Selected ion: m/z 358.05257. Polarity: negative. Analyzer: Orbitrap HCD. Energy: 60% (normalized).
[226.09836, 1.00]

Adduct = [M+Cl]-
Candidate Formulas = C15H15ClFN3O2 (-1.6 ppm), C13H19F2NO2S2 (+2.0 ppm), C7H17Cl2F2N7O (-2.5 ppm), C16H13N5OS (-2.8 ppm); 31 CHNOPSFCl formulas within 5 ppm
Formula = C15H15ClFN3O2
Rdbe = 9
Smiles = C1C(NC(=O)NCc2cc(C)on2)C1c1ccc(Cl)c(F)c1
